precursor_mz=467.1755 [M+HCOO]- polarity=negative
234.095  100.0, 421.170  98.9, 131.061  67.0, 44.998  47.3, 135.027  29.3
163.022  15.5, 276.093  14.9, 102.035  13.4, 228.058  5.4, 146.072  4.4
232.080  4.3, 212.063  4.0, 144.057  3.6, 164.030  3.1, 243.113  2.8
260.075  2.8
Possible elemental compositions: C23H26N4O2S (-0.8 ppm), C12H31FN6O5S2 (-2.0 ppm), C16H32F2O8S (-3.1 ppm), C12H29ClF2N8O2S (-4.2 ppm); 82 CHNOPSFCl formulas within 5 ppm
Write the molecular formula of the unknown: C23H26N4O2S
Exercise: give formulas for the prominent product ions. 421.170 C23H25N4O2S-; 276.093 C14H16N2O2S-; 234.095 C13H16NOS-; 163.022 C9H7OS-; 146.072 C8H8N3-; 135.027 C8H7S-; 131.061 C8H7N2-; 102.035 C7H4N-
Inferred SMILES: Cn1c(CNC(=O)C2CCc3sc(C(=O)N4CCCC4)cc3C2)nc2ccccc21
Which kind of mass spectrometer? Orbitrap ID-X, MSn scans merged into one pseudo-MS2
Which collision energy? stepped or merged NCE 15/20/40/60
